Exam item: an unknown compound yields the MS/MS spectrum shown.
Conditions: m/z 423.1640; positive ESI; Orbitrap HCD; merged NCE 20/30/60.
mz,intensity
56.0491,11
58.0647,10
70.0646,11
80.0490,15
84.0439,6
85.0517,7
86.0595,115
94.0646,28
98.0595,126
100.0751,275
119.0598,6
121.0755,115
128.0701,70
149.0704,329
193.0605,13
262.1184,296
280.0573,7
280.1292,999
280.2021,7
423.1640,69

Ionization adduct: [M+H]+
Best-fit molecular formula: C20H21F3N4O3
Structure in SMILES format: O=C(Cn1nc(C(=O)N2CCOCC2)cc1C1CC1)Nc1cccc(C(F)(F)F)c1
